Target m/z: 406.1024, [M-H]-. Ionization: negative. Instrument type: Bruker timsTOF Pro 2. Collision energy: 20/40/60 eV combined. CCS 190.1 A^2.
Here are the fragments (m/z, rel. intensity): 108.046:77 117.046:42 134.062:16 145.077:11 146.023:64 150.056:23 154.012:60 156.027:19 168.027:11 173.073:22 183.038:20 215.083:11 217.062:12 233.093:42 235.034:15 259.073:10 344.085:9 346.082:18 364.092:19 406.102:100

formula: C19H16F3N3O4
groups: amide; benzene ring; aryl fluoride
smiles: CC(=O)N1CC(C(=O)NCC(=O)Nc2ccc(F)c(F)c2F)Oc2ccccc21
